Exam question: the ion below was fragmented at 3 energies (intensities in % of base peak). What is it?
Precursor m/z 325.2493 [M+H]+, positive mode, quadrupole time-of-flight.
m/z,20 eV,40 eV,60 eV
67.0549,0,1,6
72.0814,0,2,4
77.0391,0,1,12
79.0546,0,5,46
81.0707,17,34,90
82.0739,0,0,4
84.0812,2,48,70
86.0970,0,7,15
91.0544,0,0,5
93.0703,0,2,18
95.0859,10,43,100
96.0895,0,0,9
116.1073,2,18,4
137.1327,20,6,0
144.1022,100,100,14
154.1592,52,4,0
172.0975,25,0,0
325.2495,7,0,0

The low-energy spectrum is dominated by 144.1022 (C7H14NO2+), the high-energy spectrum by 95.0859 (C7H11+).
Fragments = 172.0975 C8H14NO3+; 154.1592 C10H20N+; 144.1022 C7H14NO2+; 137.1327 C10H17+; 116.1073 C6H14NO+; 95.0859 C7H11+; 93.0703 C7H9+; 86.0970 C5H12N+
Formula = C18H32N2O3
Smiles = COCC(=O)NC(C(=O)NCC1CC1C1CCCCC1)C(C)C
